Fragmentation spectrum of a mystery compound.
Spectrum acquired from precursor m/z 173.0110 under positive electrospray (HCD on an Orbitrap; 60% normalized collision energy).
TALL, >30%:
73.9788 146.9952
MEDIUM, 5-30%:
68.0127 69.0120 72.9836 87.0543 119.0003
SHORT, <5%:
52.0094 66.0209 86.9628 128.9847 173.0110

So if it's [M+H]+, the molecule itself is 173.0110 - 1.0073 = 172.0037 Da.
formula_candidates=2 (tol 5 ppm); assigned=C6H5ClN2O2; error=-1.3 ppm; rdbe=5
Candidate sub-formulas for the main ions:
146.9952 C4H4ClN2O2+, loss of acetylene (C2H2)
128.9847 C4H2ClN2O+, loss of C2H4O
119.0003 C3H4ClN2O+, loss of C3H2O
66.0209 C3H2N2+, loss of C3H4ClO2
Annotation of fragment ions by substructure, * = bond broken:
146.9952 *Oc1cc(Cl)nnc1O*
Identification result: 3-Chloro-6,7-dihydro-[1,4]dioxino[2,3-c]pyridazine (C6H5ClN2O2) with SMILES Clc1cc2c(nn1)OCCO2.
Compound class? Ethers
